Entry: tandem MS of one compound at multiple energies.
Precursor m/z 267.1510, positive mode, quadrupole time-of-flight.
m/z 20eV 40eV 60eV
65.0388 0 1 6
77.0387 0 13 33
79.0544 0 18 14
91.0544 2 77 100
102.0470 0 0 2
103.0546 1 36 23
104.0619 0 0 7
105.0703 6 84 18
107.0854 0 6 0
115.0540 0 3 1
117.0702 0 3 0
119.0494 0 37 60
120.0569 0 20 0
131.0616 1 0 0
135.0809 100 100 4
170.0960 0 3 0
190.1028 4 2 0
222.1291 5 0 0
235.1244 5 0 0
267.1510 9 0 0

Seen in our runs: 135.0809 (C9H11O+) tops the low-energy scan, 91.0544 (C7H7+) tops the high-energy scan.
Question: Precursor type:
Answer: [M+H]+
Question: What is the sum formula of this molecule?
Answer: C14H19FN2O2
Question: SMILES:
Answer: COCc1ccc(CN2CC(F)CC2C(N)=O)cc1
